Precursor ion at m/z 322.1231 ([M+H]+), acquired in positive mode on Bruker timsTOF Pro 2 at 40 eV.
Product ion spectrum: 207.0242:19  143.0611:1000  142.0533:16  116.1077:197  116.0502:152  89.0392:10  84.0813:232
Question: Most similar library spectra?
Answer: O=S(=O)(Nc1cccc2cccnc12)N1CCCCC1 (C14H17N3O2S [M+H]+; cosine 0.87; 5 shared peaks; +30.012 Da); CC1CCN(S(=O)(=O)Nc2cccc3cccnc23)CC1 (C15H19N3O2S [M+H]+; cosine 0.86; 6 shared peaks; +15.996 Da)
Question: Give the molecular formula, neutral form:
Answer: C15H19N3O3S
Question: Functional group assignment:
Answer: methoxy; aniline nitrogen; sulfonamide; benzene ring; pyridine; piperidine
Question: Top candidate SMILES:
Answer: COC1CCN(S(=O)(=O)Nc2cccc3cccnc23)CC1
